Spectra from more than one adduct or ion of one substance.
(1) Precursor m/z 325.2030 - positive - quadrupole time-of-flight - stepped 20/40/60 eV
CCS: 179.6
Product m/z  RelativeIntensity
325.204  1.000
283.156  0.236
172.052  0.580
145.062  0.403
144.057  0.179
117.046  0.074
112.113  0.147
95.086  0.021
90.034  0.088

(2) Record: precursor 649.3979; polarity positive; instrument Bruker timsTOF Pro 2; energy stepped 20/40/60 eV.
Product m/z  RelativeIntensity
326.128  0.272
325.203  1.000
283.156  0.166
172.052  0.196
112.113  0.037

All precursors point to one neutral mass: 324.1957 from 325.2030 as [M+H]+, 324.1953 from 649.3979 as [2M+H]+.
Formula: C19H24N4O
Fragments: from the [M+H]+ precursor, 283.156 C16H19N4O+, 172.052 C9H6N3O+, 144.057 C8H6N3+, 112.113 C7H14N+, 90.034 C6H4N+
Smiles: C=CCC1N(C(=O)c2cccc(-n3cncn3)c2)CCCC1(C)C
Name: 3,3-dimethyl-2-(prop-2-en-1-yl)-1-[3-(1H-1,2,4-triazol-1-yl)benzoyl]piperidine
